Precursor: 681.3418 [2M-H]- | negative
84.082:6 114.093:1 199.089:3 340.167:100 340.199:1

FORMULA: C19H23N3O3
GROUPS: urea; benzene ring; pyridine
SMILES: CC1CN(C(=O)Nc2ccnc(OCc3ccccc3)c2)CCCO1
INSTRUMENT: Bruker timsTOF Pro 2
COLLISION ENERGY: stepped 20/40/60 eV
CCS: 261.2
